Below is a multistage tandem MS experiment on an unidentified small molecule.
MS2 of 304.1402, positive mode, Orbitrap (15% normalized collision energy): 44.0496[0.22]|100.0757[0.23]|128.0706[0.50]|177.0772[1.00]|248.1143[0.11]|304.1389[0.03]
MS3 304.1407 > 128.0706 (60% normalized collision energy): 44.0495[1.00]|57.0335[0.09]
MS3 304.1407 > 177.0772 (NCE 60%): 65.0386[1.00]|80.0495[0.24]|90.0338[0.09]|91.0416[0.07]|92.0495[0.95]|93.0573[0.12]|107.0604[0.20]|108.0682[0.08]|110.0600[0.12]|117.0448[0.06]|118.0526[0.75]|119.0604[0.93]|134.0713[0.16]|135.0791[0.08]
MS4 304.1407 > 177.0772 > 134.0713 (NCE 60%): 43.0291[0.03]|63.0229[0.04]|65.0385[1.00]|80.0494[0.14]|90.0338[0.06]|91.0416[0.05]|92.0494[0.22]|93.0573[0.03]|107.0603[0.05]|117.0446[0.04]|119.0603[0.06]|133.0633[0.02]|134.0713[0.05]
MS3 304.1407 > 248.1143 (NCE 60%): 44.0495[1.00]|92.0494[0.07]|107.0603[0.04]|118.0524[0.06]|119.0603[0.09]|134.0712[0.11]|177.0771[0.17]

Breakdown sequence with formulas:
C14H18N5O3+ -(C8H8N4O)-> C6H10NO2+
C14H18N5O3+ -(C6H9NO2)-> C8H9N4O+ -(CHNO)-> C7H8N3+
C14H18N5O3+ -(C3H4O)-> C11H14N5O2+
Which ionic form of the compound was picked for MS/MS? [M+H]+
Chemical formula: C14H17N5O3
Structural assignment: CCC(=O)NC(C)C(=O)Nc1cccc(-c2n[nH]c(=O)[nH]2)c1
